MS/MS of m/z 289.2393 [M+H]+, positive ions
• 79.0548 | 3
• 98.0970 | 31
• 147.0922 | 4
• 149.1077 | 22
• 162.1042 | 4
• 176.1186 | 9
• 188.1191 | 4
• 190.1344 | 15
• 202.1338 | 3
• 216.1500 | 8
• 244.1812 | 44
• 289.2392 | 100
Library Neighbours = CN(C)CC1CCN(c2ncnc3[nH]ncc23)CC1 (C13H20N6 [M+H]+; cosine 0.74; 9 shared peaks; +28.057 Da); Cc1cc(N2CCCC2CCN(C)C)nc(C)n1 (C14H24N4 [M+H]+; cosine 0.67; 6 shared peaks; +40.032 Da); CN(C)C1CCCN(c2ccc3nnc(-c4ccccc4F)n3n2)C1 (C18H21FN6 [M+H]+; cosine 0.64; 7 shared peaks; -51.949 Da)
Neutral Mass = 288.2314
Candidate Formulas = C14H29FN4O (-1.8 ppm), C17H28N4 (+2.2 ppm), C16H32O4 (+6.8 ppm), C14H32N4S (-9.5 ppm); 5 CHNOPSFCl formulas within 10 ppm
Formula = C17H28N4
Smiles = N1(c2nc(C)nc3c2CCCC3)CCCC(N(C)C)CC1
Instrument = Bruker timsTOF Pro 2
Collision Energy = 20/40/60 eV combined
Ccs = 171.0
